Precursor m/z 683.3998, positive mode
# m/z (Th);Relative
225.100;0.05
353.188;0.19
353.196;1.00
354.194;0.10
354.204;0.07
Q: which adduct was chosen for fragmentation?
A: [2M+Na]+
Q: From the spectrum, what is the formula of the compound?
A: C18H26N4O2
Q: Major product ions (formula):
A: 353.196 C18H26N4NaO2+; 225.100 C12H14N2NaO+
Q: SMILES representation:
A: NC(=O)C1CCN(C(=O)NCC2CCN(c3ccccc3)C2)CC1
Q: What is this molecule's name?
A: N1-[(1-phenylpyrrolidin-3-yl)methyl]piperidine-1,4-dicarboxamide
Q: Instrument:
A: Bruker timsTOF Pro 2
Q: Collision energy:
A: 40 eV
Q: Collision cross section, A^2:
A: 248.8
